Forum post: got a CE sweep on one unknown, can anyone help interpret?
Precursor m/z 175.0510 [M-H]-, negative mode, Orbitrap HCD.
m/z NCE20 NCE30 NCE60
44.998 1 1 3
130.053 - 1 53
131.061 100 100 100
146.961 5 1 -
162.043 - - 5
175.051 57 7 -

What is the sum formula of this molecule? C9H8N2O2. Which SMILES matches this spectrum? Cc1nc2ccc(C(=O)O)cc2[nH]1.
